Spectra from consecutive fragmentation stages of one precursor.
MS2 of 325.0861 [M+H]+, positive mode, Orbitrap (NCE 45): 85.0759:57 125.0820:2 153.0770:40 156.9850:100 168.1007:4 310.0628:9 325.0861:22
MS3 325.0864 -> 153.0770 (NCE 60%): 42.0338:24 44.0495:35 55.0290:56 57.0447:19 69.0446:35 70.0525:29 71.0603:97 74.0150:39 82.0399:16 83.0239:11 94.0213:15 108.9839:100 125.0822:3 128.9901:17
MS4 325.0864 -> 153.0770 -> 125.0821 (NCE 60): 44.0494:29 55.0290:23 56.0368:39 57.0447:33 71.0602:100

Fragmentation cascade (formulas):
C14H15ClFN4O2+ -(C8H6ClFO)-> C6H9N4O+ -(CO)-> C5H9N4+
MolecularFormula:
C14H14ClFN4O2
Structure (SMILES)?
COc1ncc(NC(=O)c2ccc(F)cc2Cl)c(N(C)C)n1
